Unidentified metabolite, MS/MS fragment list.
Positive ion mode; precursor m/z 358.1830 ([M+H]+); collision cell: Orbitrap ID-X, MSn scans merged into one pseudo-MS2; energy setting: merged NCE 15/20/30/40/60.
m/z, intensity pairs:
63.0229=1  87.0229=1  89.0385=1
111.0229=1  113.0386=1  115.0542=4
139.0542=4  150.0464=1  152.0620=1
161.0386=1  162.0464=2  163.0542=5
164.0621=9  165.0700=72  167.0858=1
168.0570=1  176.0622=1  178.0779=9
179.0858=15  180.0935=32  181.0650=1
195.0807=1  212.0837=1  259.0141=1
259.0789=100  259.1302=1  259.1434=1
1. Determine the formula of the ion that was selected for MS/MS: C21H28NO2S+
2. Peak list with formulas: 259.0789 C15H15O2S+, 180.0935 C14H12+, 179.0858 C14H11+, 178.0779 C14H10+, 115.0542 C9H7+
3. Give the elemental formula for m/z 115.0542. C9H7+
4. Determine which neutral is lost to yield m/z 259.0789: C6H13N
5. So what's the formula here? C21H27NO2S
6. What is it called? N-[(3-methanesulfonylphenyl)(4-methylphenyl)methyl]cyclohexanamine
7. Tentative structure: Cc1ccc(C(NC2CCCCC2)c2cccc(S(C)(=O)=O)c2)cc1
